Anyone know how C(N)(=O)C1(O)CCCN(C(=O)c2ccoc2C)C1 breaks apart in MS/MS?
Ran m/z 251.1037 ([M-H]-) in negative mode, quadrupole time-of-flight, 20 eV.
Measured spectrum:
125.0715:0.067 <C6H9N2O->;134.0242:0.156 <C7H4NO2->;138.0552:0.038 <C7H8NO2->;140.0717:0.037 <C7H10NO2->;178.0879:0.067 <C10H12NO2->;188.0721:0.024 <C11H10NO2->;190.0879:0.043 <C11H12NO2->;191.0587:0.030 <C10H9NO3->;206.0827:1.000 <C11H12NO3->;215.0831:0.154 <C12H11N2O2->;233.0934:0.092 <C12H13N2O3->;251.1040:0.731 <C12H15N2O4->
Ion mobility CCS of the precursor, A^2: 156.8
